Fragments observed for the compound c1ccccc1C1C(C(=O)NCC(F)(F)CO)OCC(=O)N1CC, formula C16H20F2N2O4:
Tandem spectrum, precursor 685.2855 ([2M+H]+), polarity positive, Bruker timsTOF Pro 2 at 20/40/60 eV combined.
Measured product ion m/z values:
ms2 = [(86.060, 191, "C4H8NO+"), (114.056, 35, "C5H8NO2+"), (148.111, 23, "C10H14N+"), (204.102, 34, "C12H14NO2+"), (206.118, 418), (212.087, 23), (232.099, 120, "C10H15FNO4+"), (343.146, 1000, "C16H21F2N2O4+")]
Collision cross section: 245.5
